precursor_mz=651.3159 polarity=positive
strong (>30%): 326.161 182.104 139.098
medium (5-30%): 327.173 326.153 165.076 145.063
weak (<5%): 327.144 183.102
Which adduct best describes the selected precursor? [2M+H]+. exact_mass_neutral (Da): 325.1539. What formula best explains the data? C17H19N5O2. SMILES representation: CC(NC(=O)NCc1nnc2n1CCC2)c1cc2ccccc2o1. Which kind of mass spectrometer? Bruker timsTOF Pro 2. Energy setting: 40 eV. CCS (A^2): 241.2.
